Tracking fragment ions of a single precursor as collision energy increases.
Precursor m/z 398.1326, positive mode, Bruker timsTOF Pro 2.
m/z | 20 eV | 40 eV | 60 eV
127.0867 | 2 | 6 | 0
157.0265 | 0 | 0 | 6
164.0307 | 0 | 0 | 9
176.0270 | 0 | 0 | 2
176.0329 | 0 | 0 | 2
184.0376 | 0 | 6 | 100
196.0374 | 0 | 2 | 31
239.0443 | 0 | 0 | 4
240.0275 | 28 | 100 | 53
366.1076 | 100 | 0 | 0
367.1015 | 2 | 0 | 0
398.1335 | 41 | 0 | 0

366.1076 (C17H15F3N3O3+) rules the low-energy spectrum, and 184.0376 (C9H5F3N+) rules the high-energy one.
Which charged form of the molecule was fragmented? [M+H]+
Propose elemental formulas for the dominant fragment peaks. 366.1076 C17H15F3N3O3+; 240.0275 C11H5F3NO2+; 196.0374 C10H5F3N+; 184.0376 C9H5F3N+
Composition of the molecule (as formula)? C18H18F3N3O4
Name: methyl (2S)-2-methyl-4-[2-oxo-7-(trifluoromethyl)-1,2-dihydroquinoline-3-carbonyl]piperazine-1-carboxylate
Assigned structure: COC(=O)N1CCN(C(=O)c2cc3ccc(C(F)(F)F)cc3[nH]c2=O)CC1C
